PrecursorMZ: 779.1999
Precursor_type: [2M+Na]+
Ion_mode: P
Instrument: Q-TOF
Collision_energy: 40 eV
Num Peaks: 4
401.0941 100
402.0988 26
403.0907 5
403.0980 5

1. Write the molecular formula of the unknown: C18H19FN2O4S
